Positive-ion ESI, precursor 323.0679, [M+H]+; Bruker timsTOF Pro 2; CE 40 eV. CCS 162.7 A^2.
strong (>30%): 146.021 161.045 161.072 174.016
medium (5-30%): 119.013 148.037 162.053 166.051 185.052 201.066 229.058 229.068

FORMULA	C12H13F3N2O3S
SMILES	CN(C(=O)c1ccncc1C(F)(F)F)C1CCS(=O)(=O)C1
NAME	N-(1,1-dioxo-1lambda6-thiolan-3-yl)-N-methyl-3-(trifluoromethyl)pyridine-4-carboxamide
